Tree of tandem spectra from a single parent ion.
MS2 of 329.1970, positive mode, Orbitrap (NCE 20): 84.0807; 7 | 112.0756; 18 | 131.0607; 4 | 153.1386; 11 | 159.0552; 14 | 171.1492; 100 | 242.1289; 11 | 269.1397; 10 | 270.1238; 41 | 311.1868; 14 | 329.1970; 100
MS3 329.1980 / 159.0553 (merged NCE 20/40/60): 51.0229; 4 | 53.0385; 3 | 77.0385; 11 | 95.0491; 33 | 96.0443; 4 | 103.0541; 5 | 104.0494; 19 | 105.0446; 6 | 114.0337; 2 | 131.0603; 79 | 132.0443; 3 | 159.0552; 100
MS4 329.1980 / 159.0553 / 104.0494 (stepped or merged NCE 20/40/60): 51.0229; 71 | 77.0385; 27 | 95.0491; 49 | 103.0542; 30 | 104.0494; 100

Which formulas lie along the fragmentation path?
C18H25N4O2+, minus C9H18N2O gives C9H7N2O+, minus C2HNO gives C7H6N+
Anyone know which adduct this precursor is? [M+H]+. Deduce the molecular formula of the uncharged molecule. C18H24N4O2. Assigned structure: CCCNC(=O)C1CCCN(C(=O)Cc2ccc3cn[nH]c3c2)C1. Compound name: 1-[2-(1H-indazol-6-yl)acetyl]-N-propylpiperidine-3-carboxamide.
